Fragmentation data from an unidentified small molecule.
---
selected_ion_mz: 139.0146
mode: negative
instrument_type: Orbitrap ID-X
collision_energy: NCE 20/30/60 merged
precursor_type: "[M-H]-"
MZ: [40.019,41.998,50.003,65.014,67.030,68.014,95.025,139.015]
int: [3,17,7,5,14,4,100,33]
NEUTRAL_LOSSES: CO2 (carbon dioxide) to 95.025. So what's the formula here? C5H4N2O3. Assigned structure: O=C(O)c1c[nH]c(=O)cn1.
